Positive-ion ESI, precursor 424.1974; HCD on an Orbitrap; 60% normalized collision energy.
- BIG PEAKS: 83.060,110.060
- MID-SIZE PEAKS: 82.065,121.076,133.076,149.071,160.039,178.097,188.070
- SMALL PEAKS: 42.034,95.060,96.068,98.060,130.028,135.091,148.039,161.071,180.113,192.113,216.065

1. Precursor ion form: [M+H]+
2. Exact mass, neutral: 423.1907
3. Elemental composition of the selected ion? C22H26N5O4+
4. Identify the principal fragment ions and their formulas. 149.071 C8H9N2O+, 110.060 C6H8NO+, 83.060 C4H7N2+
5. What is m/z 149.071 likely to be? C8H9N2O+
6. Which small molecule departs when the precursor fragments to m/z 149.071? C14H17N3O3
7. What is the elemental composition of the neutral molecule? C22H25N5O4
8. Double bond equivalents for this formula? 13
9. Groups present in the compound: amide; lactam; imide; benzene ring; imidazole
10. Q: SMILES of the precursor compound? CN1C(=O)CC(CNC(=O)CCCN2C(=O)c3ccccc3C2=O)C1c1nccn1C
